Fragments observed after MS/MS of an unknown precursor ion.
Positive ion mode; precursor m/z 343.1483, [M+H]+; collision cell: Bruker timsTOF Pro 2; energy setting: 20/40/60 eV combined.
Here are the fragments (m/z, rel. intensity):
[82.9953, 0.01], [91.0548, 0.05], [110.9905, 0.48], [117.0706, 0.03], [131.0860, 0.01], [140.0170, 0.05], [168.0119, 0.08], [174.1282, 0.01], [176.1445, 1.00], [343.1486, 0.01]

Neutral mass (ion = [M+H]+): 343.1483 - 1.0073 = 342.1410 Da.
Elemental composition C19H22N2O2S (+2.4 ppm, RDBE 10), picked from 65 formulas within 10 ppm.
Reading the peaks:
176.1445 C12H18N+, loss of C7H5NO2S
168.0119 C7H6NO2S+, loss of C12H17N
140.0170 C6H6NOS+, loss of C13H17NO
110.9905 C5H3OS+, loss of C14H20N2O
91.0548 C7H7+, loss of C12H16N2O2S; benzyl/tropylium
Bond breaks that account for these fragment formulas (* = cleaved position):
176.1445 *N1CCC(Cc2ccccc2)CC1
168.0119 *C(=O)CNC(=O)c1cccs1
140.0170 *CNC(=O)c1cccs1
110.9905 *C(=O)c1cccs1
The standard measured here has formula C19H22N2O2S and structure c1ccsc1C(=O)NCC(=O)N1CCC(Cc2ccccc2)CC1.
